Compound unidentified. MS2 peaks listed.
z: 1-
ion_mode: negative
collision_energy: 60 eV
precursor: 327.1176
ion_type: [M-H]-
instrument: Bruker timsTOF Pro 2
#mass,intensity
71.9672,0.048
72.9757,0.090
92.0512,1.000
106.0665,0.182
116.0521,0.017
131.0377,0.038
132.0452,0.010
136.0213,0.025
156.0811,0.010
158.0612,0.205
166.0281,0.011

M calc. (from [M-H]-): 327.1176 + 1.0073 = 328.1249 Da
Considering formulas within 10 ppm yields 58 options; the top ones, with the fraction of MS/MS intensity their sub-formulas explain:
C18H20N2O2S +1.0 ppm, 100%
C8H18F2N8O2S +2.2 ppm, 99%
C15H21FN2O3S -2.5 ppm, 99%
C8H21FN8OS2 -4.6 ppm, 97%
C11H17FN8OS +5.7 ppm, 100%
Result: C18H20N2O2S (+1.0 ppm, RDBE 10). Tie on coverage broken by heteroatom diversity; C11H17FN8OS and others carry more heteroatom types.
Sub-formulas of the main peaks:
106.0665 C7H8N-, loss of C11H11NO2S
92.0512 C6H6N-, loss of C12H13NO2S
72.9757 C2HOS-, loss of C16H18N2O
71.9672 C2OS-, loss of C16H19N2O
Fragments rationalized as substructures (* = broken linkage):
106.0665 *Nc1ccccc1C
92.0512 *Nc1ccccc1
72.9757 *SCC(*)=O
71.9672 *SCC(*)=O
Pretty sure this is Cc1ccccc1NC(=O)C(C)SCC(=O)Nc1ccccc1 - formula checks out as C18H20N2O2S.
Because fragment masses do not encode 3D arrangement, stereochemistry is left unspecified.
